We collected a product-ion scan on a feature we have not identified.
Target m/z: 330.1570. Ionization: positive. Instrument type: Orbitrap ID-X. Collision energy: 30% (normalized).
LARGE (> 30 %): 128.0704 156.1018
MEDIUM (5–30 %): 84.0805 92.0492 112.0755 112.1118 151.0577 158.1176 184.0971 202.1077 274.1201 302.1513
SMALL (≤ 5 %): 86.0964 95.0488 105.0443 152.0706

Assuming [M+H]+, subtracting the adduct gives 330.1570 - 1.0073 = 329.1497 Da for the neutral.
A 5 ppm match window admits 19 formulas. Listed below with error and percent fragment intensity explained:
C11H22F3N5OS 0.0 ppm, 83%
C9H25ClN7O2P +0.4 ppm, 76%
C13H20FN5O4 -0.6 ppm, 85%
C16H19N5O3 +2.8 ppm, 82%
Result: C16H19N5O3 (+2.8 ppm, RDBE 10). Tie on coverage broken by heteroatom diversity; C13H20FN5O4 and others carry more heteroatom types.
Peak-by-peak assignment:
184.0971 C9H14NO3+, loss of C7H6N4
158.1176 C8H16NO2+, loss of C8H4N4O
152.0706 C8H10NO2+, loss of C8H10N4O
84.0805 C5H10N+, loss of C11H10N4O3; tetrahydropyridinium (piperidine type)
Likely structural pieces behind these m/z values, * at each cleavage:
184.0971 *C(=O)N1CCCC(C(=O)OCC)C1
158.1176 *N1CCCC(C(=O)OCC)C1
84.0805 *C1CCCN(*)C1
Best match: CCOC(=O)C1CCCN(C(=O)c2nnn(-c3ccccc3)n2)C1 [C16H19N5O3]
